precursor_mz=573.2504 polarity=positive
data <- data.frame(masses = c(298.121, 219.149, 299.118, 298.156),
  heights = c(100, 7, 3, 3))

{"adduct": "[2M+Na]+", "formula": "C11H21N3O3S", "instrument": "Bruker timsTOF Pro 2", "collision_energy": "stepped 20/40/60 eV", "ccs": "231.9"}
